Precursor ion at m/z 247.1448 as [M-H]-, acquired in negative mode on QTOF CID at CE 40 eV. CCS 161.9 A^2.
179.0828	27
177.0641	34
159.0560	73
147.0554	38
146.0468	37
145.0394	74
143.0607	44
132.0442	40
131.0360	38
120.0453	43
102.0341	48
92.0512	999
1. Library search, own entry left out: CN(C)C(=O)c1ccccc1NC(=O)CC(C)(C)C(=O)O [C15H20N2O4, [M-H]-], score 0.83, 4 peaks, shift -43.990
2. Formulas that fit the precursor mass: C14H20N2O2 (-1.6 ppm), C7H20N8S (-4.4 ppm), C7H17FN8O (+4.6 ppm), C11H21FN2O3 (-6.2 ppm), C10H16N8 (+9.2 ppm); 9 CHNOPSFCl formulas within 10 ppm
3. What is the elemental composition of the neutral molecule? C14H20N2O2
4. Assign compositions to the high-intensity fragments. 159.0560 C9H7N2O-; 145.0394 C8H5N2O-; 92.0512 C6H6N-
5. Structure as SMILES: c1(NCCCC=C)ccccc1C(=O)NCCO
